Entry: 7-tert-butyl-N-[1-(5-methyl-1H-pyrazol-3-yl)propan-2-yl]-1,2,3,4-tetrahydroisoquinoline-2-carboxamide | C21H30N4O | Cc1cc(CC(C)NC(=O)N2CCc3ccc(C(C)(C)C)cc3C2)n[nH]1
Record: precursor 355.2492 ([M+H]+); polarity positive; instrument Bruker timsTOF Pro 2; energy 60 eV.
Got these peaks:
> 30 %: 95.061 [C5H7N2+]; 123.092 [C7H11N2+]; 134.097 [C9H12N+]
5–30 %: 83.061 [C4H7N2+]; 105.070 [C8H9+]; 115.054 [C9H7+]; 117.070 [C9H9+]; 119.073; 131.086 [C10H11+]; 142.066 [C10H8N+]; 146.110 [C11H14+]; 160.076 [C10H10NO+]; 161.133 [C12H17+]; 190.160 [C13H20N+]
≤ 5 %: 91.055 [C7H7+]; 119.086 [C9H11+]; 133.102 [C10H13+]
Collision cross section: 200.4
